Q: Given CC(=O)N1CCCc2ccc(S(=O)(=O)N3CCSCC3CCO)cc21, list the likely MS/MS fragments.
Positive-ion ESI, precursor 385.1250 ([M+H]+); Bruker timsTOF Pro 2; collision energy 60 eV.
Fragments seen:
strong (>30%): 101.0297 132.0811 146.0609 174.0919
medium (5-30%): 105.0701 117.0578 131.0729 180.0480
